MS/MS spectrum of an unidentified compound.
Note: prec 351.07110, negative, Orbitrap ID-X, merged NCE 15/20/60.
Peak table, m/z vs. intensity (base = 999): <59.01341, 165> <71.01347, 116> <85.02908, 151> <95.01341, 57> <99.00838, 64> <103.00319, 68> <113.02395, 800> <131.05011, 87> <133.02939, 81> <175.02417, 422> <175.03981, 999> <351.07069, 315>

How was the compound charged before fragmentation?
[M-H]-
Which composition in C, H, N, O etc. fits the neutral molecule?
C16H16O9
What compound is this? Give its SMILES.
Cc1cc(=O)oc2cc(OC3OC(C(=O)O)C(O)C(O)C3O)ccc12
Identify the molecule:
4-Methylumbelliferylglucuronide
